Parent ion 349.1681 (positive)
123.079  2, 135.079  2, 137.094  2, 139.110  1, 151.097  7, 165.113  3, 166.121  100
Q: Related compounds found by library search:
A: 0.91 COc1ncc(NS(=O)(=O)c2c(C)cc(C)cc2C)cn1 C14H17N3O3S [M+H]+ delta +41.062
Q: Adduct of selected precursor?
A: [M+H]+
Q: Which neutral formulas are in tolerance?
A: C12H24F4N4OS (+0.4 ppm), C16H26ClFN2O3 (-2.2 ppm), C17H24N4O2S (-3.4 ppm); 29 CHNOPSFCl formulas within 5 ppm
Q: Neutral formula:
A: C17H24N4O2S
Q: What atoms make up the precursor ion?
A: C17H25N4O2S+
Q: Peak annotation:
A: 166.121 C8H14N4+; 151.097 C7H11N4+
Q: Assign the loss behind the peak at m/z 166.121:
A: C9H11O2S
Q: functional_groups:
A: sulfonamide, benzene ring, pyrimidine
Q: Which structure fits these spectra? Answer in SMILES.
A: Cc1cc(C)c(S(=O)(=O)Nc2c(C)nc(N(C)C)nc2C)cc1C
Q: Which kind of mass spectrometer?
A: Orbitrap ID-X
Q: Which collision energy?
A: 45% (normalized)
